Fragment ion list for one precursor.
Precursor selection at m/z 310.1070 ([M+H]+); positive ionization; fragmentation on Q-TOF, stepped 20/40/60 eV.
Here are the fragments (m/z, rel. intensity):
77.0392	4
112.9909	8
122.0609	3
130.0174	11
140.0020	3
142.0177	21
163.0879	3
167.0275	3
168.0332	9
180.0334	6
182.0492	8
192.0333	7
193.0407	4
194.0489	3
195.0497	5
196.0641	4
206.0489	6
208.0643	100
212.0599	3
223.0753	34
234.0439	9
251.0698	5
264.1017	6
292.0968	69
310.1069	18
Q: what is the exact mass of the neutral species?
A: 309.0993
Q: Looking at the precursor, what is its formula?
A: C13H17ClN5O2+
Q: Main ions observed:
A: 292.0968 C13H15ClN5O+; 208.0643 C10H11ClN3+; 168.0332 C7H7ClN3+; 142.0177 C5H5ClN3+; 130.0174 C4H5ClN3+
Q: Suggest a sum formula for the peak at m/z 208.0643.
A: C10H11ClN3+
Q: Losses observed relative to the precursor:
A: H2O (water) to 292.0968
Q: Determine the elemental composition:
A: C13H16ClN5O2
Q: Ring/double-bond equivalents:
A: 8
Q: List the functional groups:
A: alcohol, aniline nitrogen, piperidine, pyrimidine, aryl chloride
Q: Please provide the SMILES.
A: Cc1noc(CC2(O)CCCN(c3ncc(Cl)cn3)C2)n1
Q: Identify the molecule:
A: 1-(5-chloropyrimidin-2-yl)-3-[(3-methyl-1,2,4-oxadiazol-5-yl)methyl]piperidin-3-ol
